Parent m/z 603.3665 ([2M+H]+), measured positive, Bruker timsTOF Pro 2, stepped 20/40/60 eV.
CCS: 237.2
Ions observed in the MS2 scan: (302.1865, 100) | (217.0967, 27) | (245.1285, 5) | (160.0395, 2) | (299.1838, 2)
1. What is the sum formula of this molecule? C17H23N3O2
2. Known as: N-{[3-(piperidine-1-carbonyl)phenyl]methyl}azetidine-1-carboxamide
3. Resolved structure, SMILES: O=C(NCc1cccc(C(=O)N2CCCCC2)c1)N1CCC1
